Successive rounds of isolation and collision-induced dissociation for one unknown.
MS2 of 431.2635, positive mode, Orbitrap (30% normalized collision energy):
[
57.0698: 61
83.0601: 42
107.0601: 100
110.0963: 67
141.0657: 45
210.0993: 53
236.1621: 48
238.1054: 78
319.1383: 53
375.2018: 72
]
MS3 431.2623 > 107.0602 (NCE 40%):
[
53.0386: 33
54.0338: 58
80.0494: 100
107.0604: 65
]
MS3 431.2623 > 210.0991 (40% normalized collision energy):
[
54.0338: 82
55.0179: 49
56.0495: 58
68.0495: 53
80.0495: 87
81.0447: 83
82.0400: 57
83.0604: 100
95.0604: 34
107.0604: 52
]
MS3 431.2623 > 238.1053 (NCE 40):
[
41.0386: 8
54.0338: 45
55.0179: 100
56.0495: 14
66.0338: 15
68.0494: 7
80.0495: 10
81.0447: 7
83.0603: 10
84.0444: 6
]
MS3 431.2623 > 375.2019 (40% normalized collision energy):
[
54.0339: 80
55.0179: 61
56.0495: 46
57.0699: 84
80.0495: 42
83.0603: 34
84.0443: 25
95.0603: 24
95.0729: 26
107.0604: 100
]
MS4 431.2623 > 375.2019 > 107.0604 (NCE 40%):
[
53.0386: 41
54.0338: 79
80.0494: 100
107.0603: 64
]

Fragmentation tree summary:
C19H31N10O2+ -(C13H24N8O2)-> C6H7N2+
C19H31N10O2+ -(C11H19N3)-> C8H12N7O2+
C19H31N10O2+ -(C4H8)-> C15H23N10O2+ -(C9H16N8O2)-> C6H7N2+
{"adduct": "[M+H]+", "formula": "C19H30N10O2", "smiles": "CC(C)(C)n1cc(CN(Cc2cn(CC(=O)O)nn2)Cc2cn(C(C)(C)C)nn2)nn1", "name": "BTTAA"}
